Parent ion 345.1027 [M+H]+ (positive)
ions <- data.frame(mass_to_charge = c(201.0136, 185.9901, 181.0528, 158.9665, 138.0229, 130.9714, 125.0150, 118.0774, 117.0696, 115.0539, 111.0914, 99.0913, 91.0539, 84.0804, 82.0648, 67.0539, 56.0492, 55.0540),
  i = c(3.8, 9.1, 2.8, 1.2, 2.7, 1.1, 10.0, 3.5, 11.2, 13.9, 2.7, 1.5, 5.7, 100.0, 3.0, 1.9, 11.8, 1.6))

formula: C15H21ClN2O3S
diagnostic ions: 125.0150 = chlorobenzyl; 91.0539 = benzyl/tropylium
smiles: CC(C)c1ccc(Cl)c(S(=O)(=O)NC2CCCCNC2=O)c1
instrument: Orbitrap ID-X
collision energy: NCE 60%
